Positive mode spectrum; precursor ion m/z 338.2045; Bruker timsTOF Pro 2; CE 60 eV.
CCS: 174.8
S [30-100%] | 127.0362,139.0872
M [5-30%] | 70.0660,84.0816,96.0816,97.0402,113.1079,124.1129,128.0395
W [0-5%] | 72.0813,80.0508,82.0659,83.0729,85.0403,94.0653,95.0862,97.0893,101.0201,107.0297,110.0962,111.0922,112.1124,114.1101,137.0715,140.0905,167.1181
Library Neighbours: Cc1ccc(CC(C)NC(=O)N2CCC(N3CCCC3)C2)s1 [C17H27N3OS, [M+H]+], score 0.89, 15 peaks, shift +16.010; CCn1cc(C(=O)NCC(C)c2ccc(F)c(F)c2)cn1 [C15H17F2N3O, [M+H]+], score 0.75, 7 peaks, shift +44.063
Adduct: [M+H]+
Neutral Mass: 337.1966
Formula: C18H25F2N3O
Precursor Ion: C18H26F2N3O+
Fragments: 139.0872 C7H11N2O+, 127.0362 C7H5F2+, 84.0816 C5H10N+
Smiles: CCC(NC(=O)N1CCC(N2CCCC2)C1)c1cc(F)ccc1F
